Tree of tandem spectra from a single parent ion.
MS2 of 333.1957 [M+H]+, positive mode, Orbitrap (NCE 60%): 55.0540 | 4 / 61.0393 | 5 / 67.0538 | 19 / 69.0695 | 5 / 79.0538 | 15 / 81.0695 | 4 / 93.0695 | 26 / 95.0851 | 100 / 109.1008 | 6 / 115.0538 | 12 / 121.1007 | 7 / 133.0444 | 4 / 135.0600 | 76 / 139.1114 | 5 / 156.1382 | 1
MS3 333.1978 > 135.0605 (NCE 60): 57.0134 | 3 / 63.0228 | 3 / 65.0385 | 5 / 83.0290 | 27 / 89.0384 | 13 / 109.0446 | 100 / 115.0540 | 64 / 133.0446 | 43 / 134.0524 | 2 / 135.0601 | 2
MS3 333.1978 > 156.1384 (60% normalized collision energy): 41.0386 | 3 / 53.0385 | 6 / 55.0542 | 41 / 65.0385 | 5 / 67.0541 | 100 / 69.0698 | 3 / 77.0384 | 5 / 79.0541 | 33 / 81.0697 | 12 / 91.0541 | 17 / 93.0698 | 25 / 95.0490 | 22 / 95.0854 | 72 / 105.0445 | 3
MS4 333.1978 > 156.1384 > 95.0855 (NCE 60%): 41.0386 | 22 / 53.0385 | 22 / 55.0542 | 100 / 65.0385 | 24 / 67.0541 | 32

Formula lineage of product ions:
C19H26FN2O2+ -(C10H18N2O2)-> C9H8F+
C19H26FN2O2+ -(C10H8FNO)-> C9H18NO+ -(C2H7NO)-> C7H11+
Give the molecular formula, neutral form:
C19H25FN2O2
What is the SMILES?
O=C(NC1CCc2c(F)cccc21)NC1CCCC12CCOCC2
